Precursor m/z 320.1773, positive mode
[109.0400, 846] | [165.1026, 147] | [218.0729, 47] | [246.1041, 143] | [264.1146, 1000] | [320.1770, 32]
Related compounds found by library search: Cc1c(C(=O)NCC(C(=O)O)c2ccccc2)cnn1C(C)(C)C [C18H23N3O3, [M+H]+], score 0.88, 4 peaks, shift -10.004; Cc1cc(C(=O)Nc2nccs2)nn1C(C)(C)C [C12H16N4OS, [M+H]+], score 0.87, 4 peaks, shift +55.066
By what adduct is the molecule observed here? [M+H]+
Determine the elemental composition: C17H22FN3O2
Exercise: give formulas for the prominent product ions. 264.1146 C13H15FN3O2+, 165.1026 C9H13N2O+, 109.0400 C5H5N2O+
Rings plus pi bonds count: 8
Key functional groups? amide; benzene ring; pyrazole; aryl fluoride
Compound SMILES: n1(C(C)(C)C)nc(C(=O)Nc2cc(F)ccc2OCC)cc1C
Which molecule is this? 1-tert-butyl-N-(2-ethoxy-5-fluorophenyl)-5-methyl-1H-pyrazole-3-carboxamide
MS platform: Bruker timsTOF Pro 2
Energy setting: 20 eV
CCS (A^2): 262.9
